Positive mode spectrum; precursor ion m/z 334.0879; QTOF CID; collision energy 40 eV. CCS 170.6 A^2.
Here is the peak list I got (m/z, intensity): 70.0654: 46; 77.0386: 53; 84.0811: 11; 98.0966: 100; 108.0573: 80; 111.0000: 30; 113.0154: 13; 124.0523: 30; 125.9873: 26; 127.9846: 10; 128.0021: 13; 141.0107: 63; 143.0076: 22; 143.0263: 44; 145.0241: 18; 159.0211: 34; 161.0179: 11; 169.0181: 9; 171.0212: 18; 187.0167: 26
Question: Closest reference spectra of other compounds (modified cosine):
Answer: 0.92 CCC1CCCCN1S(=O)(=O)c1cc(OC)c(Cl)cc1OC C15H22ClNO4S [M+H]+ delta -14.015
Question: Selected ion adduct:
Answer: [M+H]+
Question: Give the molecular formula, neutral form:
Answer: C14H20ClNO4S
Question: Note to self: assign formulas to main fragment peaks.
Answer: 171.0212 C8H8ClO2+; 159.0211 C7H8ClO2+; 143.0263 C7H8ClO+; 141.0107 C7H6ClO+; 111.0000 C6H4Cl+; 98.0966 C6H12N+; 77.0386 C6H5+; 70.0654 C4H8N+
Question: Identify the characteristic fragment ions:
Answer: 77.0386 = phenyl
Question: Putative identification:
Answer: 1-(4-chloro-2,5-dimethoxybenzenesulfonyl)azepane
Question: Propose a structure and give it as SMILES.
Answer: COc1cc(S(=O)(=O)N2CCCCCC2)c(OC)cc1Cl
